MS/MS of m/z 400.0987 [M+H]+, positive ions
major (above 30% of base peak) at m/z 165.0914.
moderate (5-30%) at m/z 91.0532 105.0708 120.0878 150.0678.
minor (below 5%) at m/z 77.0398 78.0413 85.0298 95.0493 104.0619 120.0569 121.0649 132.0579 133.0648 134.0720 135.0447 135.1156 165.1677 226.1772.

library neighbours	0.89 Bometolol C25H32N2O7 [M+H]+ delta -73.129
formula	C18H22ClNO5S
rdbe	8
groups	methoxy, sulfonamide, benzene ring, aryl chloride
smiles	CCOc1ccc(Cl)cc1S(=O)(=O)NCCc1ccc(OC)c(OC)c1
instrument	Bruker timsTOF Pro 2
collision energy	stepped 20/40/60 eV
ccs	198.0
